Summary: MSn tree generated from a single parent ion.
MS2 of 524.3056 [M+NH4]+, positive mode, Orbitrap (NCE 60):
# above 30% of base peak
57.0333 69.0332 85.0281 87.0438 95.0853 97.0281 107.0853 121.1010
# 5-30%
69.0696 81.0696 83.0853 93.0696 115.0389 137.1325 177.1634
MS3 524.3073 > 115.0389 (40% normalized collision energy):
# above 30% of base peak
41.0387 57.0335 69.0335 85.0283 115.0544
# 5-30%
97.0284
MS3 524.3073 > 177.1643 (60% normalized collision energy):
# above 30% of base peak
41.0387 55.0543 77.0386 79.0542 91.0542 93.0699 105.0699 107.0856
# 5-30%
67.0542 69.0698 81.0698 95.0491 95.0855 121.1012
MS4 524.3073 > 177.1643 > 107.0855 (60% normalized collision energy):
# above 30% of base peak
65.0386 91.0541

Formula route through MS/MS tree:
C24H46NO11+ -(C19H39NO8)-> C5H7O3+
C24H46NO11+ -(C11H25NO11)-> C13H21+ -(C5H10)-> C8H11+
Formula	C24H42O11
Class	Terpene glycosides
Smiles	OC1C(COC2OCC(O)(CO)C2O)OC(OC2CC(C)C(C=CC(C)O)C(C)(C)C2)C(O)C1O
